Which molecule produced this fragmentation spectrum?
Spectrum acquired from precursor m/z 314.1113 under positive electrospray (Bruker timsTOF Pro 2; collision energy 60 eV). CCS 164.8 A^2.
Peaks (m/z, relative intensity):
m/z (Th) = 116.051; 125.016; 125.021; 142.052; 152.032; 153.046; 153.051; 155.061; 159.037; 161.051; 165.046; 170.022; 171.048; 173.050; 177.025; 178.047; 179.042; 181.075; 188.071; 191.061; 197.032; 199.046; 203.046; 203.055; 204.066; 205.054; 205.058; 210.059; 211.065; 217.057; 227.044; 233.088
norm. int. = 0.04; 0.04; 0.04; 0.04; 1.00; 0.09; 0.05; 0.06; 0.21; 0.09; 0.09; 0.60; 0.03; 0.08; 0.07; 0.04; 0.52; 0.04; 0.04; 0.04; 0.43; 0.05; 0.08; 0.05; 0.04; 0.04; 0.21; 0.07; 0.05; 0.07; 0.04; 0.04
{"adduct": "[M+H]+", "formula": "C14H14F3N3O2", "smiles": "N#Cc1cc(N2CCCC(O)(C(N)=O)C2)ccc1C(F)(F)F", "name": "1-[3-cyano-4-(trifluoromethyl)phenyl]-3-hydroxypiperidine-3-carboxamide"}
